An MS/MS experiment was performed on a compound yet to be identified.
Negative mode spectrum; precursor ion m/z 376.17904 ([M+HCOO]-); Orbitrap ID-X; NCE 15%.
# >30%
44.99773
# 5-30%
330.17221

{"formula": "C17H22FN5O", "smiles": "Cc1nccc(CNC(=O)NC(C)c2cc(F)ccc2N(C)C)n1", "name": "1-{1-[2-(dimethylamino)-5-fluorophenyl]ethyl}-3-[(2-methylpyrimidin-4-yl)methyl]urea"}
